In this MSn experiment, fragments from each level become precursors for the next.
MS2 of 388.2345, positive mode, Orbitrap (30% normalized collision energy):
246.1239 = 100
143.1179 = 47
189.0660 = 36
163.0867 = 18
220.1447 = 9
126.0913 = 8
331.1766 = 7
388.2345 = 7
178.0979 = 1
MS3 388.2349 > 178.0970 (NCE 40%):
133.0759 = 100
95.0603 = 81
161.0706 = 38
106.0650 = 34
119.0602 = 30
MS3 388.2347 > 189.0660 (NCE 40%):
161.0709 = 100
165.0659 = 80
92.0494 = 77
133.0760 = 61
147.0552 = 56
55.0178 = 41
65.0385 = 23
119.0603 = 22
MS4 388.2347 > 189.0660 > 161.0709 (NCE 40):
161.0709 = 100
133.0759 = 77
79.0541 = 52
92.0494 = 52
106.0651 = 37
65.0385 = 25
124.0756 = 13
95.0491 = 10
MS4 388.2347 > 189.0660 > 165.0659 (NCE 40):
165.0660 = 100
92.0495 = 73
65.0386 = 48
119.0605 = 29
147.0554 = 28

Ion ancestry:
C20H30N5O3+ -(C11H18N2O2)-> C9H12N3O+
C20H30N5O3+ -(C10H21N3O)-> C10H9N2O2+ -(CO)-> C9H9N2O+
C20H30N5O3+ -(C10H21N3O)-> C10H9N2O2+ -(C2)-> C8H9N2O2+
1. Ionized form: [M+H]+
2. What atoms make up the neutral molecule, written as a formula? C20H29N5O3
3. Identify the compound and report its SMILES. C1CC(=O)N(C2CC2)C(c2cncn2C)C1C(=O)N1CCCC(CC(N)=O)C1
